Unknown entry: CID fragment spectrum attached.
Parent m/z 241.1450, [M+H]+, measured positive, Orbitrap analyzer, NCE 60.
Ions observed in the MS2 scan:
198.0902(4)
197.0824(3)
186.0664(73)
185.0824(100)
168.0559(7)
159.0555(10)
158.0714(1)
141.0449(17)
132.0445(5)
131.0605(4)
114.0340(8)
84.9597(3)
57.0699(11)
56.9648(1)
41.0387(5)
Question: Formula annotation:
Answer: C14H16N4
Question: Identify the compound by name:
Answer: Imiquimod
Question: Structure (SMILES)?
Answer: CC(C)Cn1cnc2c(N)nc3ccccc3c21
